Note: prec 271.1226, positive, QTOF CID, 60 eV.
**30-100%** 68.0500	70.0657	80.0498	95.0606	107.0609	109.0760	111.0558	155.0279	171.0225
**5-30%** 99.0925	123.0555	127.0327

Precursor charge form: [M+H]+
Molecule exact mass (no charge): 270.1150
Determine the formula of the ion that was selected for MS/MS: C11H19N4O2S+
Which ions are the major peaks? 107.0609 C6H7N2+; 95.0606 C5H7N2+; 80.0498 C5H6N+; 70.0657 C4H8N+; 68.0500 C4H6N+
Deduce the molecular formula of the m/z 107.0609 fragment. C6H7N2+
The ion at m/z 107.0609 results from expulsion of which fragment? C5H12N2O2S
Do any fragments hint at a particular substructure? 70.0657 = pyrrolinium (proline/pyrrolidine immonium)
Molecular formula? C11H18N4O2S
Q: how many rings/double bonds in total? 5
List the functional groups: secondary amine, sulfonamide, pyrrolidine, imidazole
Compound: N-methyl-N-(pyrrolidin-3-yl)-5H,6H,7H-pyrrolo[1,2-a]imidazole-3-sulfonamide
Enter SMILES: CN(C1CCNC1)S(=O)(=O)c1cnc2n1CCC2
